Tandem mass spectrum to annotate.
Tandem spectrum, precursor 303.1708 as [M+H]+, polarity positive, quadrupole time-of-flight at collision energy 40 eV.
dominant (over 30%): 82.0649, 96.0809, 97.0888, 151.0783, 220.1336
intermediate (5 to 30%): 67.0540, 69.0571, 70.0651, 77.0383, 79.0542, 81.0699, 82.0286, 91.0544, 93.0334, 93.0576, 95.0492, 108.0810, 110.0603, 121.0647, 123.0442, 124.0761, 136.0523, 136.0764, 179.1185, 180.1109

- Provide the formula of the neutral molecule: C17H22N2O3
- Inferred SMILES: COc1ccccc1OCCN1CCCC1c1cc(C)no1
